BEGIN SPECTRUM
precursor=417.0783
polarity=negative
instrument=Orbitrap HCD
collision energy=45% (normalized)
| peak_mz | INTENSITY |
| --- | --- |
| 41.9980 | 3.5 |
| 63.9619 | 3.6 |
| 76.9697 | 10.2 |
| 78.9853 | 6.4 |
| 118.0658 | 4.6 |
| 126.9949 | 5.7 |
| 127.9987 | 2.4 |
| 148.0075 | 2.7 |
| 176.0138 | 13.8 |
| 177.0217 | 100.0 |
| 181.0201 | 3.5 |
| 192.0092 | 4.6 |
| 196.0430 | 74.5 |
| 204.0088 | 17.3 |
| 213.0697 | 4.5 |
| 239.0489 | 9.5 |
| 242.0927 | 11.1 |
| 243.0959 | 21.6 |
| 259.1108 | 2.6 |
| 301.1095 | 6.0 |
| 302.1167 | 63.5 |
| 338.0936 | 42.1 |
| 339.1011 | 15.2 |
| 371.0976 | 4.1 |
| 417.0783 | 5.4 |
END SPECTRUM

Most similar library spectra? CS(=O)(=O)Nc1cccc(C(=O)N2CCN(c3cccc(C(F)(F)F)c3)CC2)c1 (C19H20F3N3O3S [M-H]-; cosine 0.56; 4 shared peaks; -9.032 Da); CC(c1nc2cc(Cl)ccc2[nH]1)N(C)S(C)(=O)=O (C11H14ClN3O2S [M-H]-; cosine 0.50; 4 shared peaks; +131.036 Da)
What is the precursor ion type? [M-H]-
Which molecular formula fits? C19H19ClN4O3S
Elemental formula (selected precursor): C19H18ClN4O3S-
Product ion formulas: 339.1011 C18H16ClN4O-; 338.0936 C18H15ClN4O-; 302.1167 C18H14N4O-; 196.0430 C9H10NO2S-; 76.9697 CHO2S-
Class-specific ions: 41.9980 = cyanate
Rings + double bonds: 12
Elucidated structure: CC(NC(=O)c1cn[nH]c1-c1ccc(Cl)cc1)c1cccc(NS(C)(=O)=O)c1
